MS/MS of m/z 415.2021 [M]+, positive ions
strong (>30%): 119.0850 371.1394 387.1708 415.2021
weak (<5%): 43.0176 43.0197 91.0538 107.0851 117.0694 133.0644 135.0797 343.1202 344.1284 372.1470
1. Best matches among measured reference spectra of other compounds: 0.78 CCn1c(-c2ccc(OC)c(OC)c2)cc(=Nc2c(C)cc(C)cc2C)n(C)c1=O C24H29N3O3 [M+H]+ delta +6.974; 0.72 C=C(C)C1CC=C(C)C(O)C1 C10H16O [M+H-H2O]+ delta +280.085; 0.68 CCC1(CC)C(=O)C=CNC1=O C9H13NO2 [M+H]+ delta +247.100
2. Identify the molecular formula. C26H27N2O3+
3. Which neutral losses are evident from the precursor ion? C2H4 (ethylene) to 387.1708
4. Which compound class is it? Benzopyrans / 1-benzopyrans
5. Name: tetramethylrhodamine ethyl ester(1+)
6. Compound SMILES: CCOC(=O)c1ccccc1-c1c2ccc(=[N+](C)C)cc-2oc2cc(N(C)C)ccc12
7. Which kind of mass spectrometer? Orbitrap ID-X
8. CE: NCE 20/45/60 merged
